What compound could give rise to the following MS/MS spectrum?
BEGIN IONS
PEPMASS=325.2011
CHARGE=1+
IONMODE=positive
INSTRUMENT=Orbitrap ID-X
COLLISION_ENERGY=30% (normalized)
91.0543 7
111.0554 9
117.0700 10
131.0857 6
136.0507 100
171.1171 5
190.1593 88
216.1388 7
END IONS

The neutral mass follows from [M+H]+ as 325.2011 - 1.0073 = 324.1938 Da.
Considering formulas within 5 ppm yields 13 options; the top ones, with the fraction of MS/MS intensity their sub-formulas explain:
C12H21FN10 +1.1 ppm, 50%
C9H22F2N10O -2.4 ppm, 50%
C19H24N4O -3.7 ppm, 100%
Alternative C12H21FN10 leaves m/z 136.0507 unexplained; C19H24N4O annotates it as C6H6N3O+.
Preferred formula C19H24N4O -- -3.7 ppm, RDBE 10, strongest fragment support.
Peak-by-peak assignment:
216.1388 C14H18NO+, loss of C5H7N3
190.1593 C13H20N+, loss of C6H5N3O
136.0507 C6H6N3O+, loss of C13H19N
131.0857 C10H11+, loss of C9H14N4O
117.0700 C9H9+, loss of C10H16N4O
111.0554 C5H7N2O+, loss of C14H18N2
91.0543 C7H7+, loss of C12H18N4O; benzyl/tropylium
Assign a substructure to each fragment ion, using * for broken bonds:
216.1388 *C(=O)N1CCC(CCc2ccccc2)CC1
190.1593 *N1CCC(CCc2ccccc2)CC1
136.0507 *C(=O)Nc1ccnnc1C
117.0700 *C(*)CCc1ccccc1
Pretty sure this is Cc1nnccc1NC(=O)N1CCC(CCc2ccccc2)CC1 - formula checks out as C19H24N4O.
